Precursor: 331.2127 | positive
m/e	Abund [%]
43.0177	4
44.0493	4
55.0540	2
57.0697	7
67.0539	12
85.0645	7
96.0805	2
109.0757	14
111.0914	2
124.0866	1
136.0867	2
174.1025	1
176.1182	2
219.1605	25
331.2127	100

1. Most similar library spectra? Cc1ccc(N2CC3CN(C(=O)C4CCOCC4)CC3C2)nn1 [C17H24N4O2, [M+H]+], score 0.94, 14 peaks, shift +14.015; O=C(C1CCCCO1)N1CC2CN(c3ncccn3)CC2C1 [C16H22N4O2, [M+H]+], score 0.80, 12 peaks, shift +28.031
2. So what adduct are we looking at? [M+H]+
3. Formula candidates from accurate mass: C18H26N4O2 (-0.5 ppm), C15H30ClF3N2 (+1.4 ppm), C13H27ClN8 (+2.1 ppm), C17H30O6 (+3.6 ppm), C11H23FN10O (+4.2 ppm); 12 CHNOPSFCl formulas within 5 ppm
4. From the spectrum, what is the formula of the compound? C18H26N4O2
5. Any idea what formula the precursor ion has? C18H27N4O2+
6. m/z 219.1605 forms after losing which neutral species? C6H8O2
7. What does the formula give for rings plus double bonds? 8
8. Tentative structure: Cc1ncnc(N2CC3CN(C(=O)C4CCOCC4)CC3C2)c1C
9. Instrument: Orbitrap ID-X
10. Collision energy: NCE 20/60 merged
